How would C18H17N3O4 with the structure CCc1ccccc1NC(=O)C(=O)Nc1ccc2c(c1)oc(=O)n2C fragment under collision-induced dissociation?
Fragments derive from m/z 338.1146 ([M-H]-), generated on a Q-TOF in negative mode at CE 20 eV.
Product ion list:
120.0822 (101, C8H10N-), 148.0282 (168, C7H4N2O2-), 163.0510 (803, C8H7N2O2-), 267.1136 (22), 338.1141 (999, C18H16N3O4-)
